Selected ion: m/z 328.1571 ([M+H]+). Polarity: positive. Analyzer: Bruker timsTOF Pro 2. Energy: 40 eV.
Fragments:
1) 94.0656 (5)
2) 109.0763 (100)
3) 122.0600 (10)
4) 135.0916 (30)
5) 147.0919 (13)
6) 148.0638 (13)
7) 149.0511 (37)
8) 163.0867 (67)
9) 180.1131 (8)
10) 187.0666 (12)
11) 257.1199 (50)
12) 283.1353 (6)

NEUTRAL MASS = 327.1495
CANDIDATE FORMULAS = C17H18FN5O (+0.9 ppm), C20H17N5 (+4.4 ppm), C13H26FNO5S (-5.3 ppm), C13H27Cl2N3O2 (+5.5 ppm), C9H19F2N7O4 (+9.7 ppm); 36 CHNOPSFCl formulas within 10 ppm
FORMULA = C17H18FN5O
PRECURSOR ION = C17H19FN5O+
SMILES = Cc1c(C2CN(c3ccc(F)cc3C#N)CC2C(N)=O)cnn1C
